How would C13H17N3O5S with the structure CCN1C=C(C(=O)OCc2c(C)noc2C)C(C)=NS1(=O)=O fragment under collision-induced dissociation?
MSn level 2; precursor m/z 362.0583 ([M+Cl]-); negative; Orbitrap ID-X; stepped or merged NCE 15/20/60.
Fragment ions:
- 125.072 : 9
- 173.038 : 39
- 217.028 : 100
- 326.081 : 11
